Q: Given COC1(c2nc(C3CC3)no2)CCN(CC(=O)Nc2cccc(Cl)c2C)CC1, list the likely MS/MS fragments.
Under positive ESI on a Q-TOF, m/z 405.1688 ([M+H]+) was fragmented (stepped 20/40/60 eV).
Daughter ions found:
94.066 2 C6H8N+
95.062 3
110.061 3 C6H8NO+
123.056 2
154.043 27 C8H9ClN+
163.088 9
192.114 14
204.114 18 C11H14N3O+
206.130 4
211.064 8 C10H12ClN2O+
236.140 35 C12H18N3O2+
263.095 5 C14H16ClN2O+
373.144 27 C19H22ClN4O2+
405.169 100 C20H26ClN4O3+
CCS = 206.7
